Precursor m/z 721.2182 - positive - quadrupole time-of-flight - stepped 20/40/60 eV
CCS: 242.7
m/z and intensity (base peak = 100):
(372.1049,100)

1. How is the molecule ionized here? [2M+Na]+
2. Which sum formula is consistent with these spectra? C18H20FNO3S
3. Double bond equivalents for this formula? 9
